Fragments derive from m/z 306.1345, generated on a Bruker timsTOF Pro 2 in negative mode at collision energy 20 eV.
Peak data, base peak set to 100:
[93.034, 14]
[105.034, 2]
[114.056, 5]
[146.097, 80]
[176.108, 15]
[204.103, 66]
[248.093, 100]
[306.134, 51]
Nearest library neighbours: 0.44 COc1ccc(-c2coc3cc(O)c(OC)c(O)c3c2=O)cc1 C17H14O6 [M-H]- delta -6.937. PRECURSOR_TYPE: [M-H]-. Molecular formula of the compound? C16H21NO5. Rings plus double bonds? 7. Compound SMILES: CC1(C(=O)O)CN(C(=O)C(Oc2ccccc2)C(C)(C)O)C1.
